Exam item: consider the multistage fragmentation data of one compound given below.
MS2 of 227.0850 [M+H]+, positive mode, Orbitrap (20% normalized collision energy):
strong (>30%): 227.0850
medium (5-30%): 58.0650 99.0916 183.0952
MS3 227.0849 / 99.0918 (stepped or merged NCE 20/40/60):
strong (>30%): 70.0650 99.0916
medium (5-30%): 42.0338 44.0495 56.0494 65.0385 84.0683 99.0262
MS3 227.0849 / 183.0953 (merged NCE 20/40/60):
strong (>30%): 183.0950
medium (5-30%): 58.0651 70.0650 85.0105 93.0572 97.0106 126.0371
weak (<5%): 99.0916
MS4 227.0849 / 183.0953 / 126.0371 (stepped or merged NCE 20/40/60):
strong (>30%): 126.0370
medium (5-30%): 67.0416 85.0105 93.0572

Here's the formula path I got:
C10H15N2O2S+, minus C5H4O2S gives C5H11N2+
C10H15N2O2S+, minus CO2 gives C9H15N2S+, minus C3H7N gives C6H8NS+
FORMULA	C10H14N2O2S
SMILES	C1CN(C)CCN1c1ccc(C(=O)O)s1
